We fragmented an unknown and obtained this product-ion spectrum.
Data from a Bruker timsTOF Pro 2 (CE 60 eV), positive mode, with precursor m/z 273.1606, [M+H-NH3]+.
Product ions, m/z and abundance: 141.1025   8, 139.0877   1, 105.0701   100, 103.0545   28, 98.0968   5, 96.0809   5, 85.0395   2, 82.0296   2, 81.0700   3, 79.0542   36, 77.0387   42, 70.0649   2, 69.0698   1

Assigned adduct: [M+H-NH3]+. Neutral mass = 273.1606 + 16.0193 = 289.1799 Da.
10 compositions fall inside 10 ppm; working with C16H23N3O2 (+2.9 ppm; RDBE 7).
Main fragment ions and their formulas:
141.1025 C7H13N2O+, loss of C9H8O
105.0701 C8H9+, loss of C8H12N2O2
103.0545 C8H7+, loss of C8H14N2O2
98.0968 C6H12N+, loss of C10H9NO2
96.0809 C6H10N+, loss of C10H11NO2
81.0700 C6H9+, loss of C10H12N2O2
79.0542 C6H7+, loss of C10H14N2O2
77.0387 C6H5+, loss of C10H16N2O2; phenyl
The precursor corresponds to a C16H23N3O2 species with structure Cc1cccc(CC(=O)N2CCCCC2CNC(N)=O)c1.
